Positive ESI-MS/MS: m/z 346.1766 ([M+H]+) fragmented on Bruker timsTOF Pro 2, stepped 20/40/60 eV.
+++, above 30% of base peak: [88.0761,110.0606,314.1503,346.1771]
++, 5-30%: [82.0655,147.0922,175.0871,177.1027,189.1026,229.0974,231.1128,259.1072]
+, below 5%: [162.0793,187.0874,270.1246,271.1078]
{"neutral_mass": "345.1689", "precursor_ion": "C18H24N3O4+", "fragments": "314.1503 C17H20N3O3+; 110.0606 C6H8NO+; 88.0761 C4H10NO+", "neutral_losses": "CH4O (methanol) to 314.1503", "formula": "C18H23N3O4", "rdbe": "9", "groups": "amide, lactam, methoxy, benzene ring", "smiles": "COCCN1CC(C(=O)Nc2ccc3c(c2)CCC(=O)N3C)CC1=O"}
